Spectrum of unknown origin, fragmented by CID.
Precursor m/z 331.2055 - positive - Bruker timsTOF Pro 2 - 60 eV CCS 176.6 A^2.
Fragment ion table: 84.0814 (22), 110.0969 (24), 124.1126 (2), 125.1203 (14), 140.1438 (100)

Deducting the [M+H]+ adduct from the precursor gives 331.2055 - 1.0073 = 330.1982 Da.
Mass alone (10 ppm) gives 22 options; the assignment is C16H30N2O3S, error +1.5 ppm, RDBE 3.
Main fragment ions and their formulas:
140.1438 C9H18N+, loss of C7H13NO3S
125.1203 C8H15N+, loss of C8H16NO3S
110.0969 C7H12N+, loss of C9H19NO3S
84.0814 C5H10N+, loss of C11H21NO3S; tetrahydropyridinium (piperidine type)
Parts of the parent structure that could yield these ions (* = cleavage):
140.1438 *C(C(C)C)N1CCCCC1
84.0814 *N1CCCCC1
Result: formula C16H30N2O3S, SMILES C1CCCN(C(C(=O)NCC2CCCCS2(=O)=O)C(C)C)C1
